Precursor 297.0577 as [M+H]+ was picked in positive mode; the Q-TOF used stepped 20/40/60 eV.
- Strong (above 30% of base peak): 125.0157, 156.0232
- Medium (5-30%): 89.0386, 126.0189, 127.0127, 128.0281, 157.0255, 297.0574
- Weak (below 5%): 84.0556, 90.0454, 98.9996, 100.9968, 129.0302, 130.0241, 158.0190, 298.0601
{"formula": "C12H13ClN4OS", "smiles": "c1cc(Cl)ccc1CNC(=O)CSc1nncn1C", "name": "N-[(4-chlorophenyl)methyl]-2-[(4-methyl-4H-1,2,4-triazol-3-yl)sulfanyl]acetamide"}
